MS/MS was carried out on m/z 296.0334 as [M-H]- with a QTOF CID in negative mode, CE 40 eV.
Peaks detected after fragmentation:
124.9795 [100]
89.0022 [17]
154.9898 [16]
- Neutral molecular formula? C13H12ClNO5
- Output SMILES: O=C(O)C1CCN(C(=O)c2cc(Cl)c3c(c2)OCO3)C1
- Substance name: 1-(7-chloro-1,3-dioxaindane-5-carbonyl)pyrrolidine-3-carboxylic acid
